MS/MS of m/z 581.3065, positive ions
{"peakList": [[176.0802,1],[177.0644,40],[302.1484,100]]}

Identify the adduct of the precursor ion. [2M+Na]+. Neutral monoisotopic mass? 279.1583. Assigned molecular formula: C14H21N3O3. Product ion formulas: 302.1484 C14H21N3NaO3+. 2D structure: Cc1cc(C)n(CC(=O)NC2(C(=O)O)CCCCC2)n1. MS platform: Bruker timsTOF Pro 2. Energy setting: 40 eV. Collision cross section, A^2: 230.4.
